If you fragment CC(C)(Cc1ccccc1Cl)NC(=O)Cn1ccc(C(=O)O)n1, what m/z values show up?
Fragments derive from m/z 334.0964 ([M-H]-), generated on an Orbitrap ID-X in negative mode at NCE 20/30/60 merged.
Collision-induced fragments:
m/z | Abundance %
:--- | :---
41.9980 | 16
67.0296 | 9
81.0452 | 6
83.0245 | 6
107.0245 | 11
123.0557 | 11
124.0510 | 100
125.0157 | 62
164.0821 | 49
266.1324 | 3
290.1057 | 27
334.0955 | 24
